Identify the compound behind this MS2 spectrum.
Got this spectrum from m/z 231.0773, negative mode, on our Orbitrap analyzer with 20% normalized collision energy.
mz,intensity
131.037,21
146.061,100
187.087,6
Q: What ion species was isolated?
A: [M-H]-
Q: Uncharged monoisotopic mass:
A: 232.0848
Q: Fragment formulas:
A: 187.087 C11H11N2O-
Q: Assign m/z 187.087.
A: C11H11N2O-
Q: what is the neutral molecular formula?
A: C12H12N2O3
Q: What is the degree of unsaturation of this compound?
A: 8
Q: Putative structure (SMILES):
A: COc1ccc(-n2nc(C(=O)O)cc2C)cc1
